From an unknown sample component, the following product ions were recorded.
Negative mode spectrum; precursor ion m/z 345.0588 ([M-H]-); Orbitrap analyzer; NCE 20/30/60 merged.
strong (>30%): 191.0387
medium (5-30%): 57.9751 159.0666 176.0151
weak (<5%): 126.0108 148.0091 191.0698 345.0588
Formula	C14H14N6OS2
Smiles	CC(=O)Nc1nc(CSc2nnc(-c3ccncc3)n2C)cs1
